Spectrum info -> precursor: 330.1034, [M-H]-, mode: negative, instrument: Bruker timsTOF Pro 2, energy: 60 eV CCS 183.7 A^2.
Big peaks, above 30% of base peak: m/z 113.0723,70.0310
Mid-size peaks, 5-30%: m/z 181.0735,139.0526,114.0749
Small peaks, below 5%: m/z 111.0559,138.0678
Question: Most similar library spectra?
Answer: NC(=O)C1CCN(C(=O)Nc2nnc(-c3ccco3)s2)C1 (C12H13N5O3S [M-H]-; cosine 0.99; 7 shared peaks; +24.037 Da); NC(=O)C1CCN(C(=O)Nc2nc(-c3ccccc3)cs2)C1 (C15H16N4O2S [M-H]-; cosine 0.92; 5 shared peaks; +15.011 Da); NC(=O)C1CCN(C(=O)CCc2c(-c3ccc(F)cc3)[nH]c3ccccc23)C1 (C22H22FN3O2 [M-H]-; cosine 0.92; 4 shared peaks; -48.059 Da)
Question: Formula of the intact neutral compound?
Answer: C15H17N5O2S
Question: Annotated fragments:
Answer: 139.0526 C6H7N2O2-; 113.0723 C5H9N2O-; 70.0310 C3H4NO-
Question: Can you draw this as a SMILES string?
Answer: NC(=O)C1CCN(C(=O)Nc2nnc(Cc3ccccc3)s2)C1
Question: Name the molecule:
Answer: N1-(5-benzyl-1,3,4-thiadiazol-2-yl)pyrrolidine-1,3-dicarboxamide
